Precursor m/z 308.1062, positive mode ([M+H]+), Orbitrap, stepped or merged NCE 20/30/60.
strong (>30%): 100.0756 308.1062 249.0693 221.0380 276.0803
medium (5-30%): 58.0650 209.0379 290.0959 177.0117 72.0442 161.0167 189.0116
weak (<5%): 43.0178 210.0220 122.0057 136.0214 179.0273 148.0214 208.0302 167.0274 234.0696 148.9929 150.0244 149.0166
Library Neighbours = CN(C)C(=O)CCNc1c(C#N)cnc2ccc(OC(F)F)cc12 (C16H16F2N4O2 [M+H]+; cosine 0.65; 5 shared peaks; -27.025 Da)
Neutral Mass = 307.0991
Candidate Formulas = C14H17N3O3S (-0.5 ppm), C12H19FNO5P (+1.4 ppm), C11H15F2N3O5 (+3.1 ppm); 25 CHNOPSFCl formulas within 5 ppm
Formula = C14H17N3O3S
Precursor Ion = C14H18N3O3S+
Fragments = 290.0959 C14H16N3O2S+, 276.0803 C13H14N3O2S+, 249.0693 C12H13N2O2S+, 221.0380 C10H9N2O2S+, 209.0379 C9H9N2O2S+, 177.0117 C8H5N2OS+, 100.0756 C5H10NO+, 58.0650 C3H8N+
Neutral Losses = H2O (water) to 290.0959; CH4O (methanol) to 276.0803
Groups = ester, amide, methoxy, pyridine, thiophene
Smiles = COC(=O)c1cnc(NCCCNC(C)=O)c2ccsc12
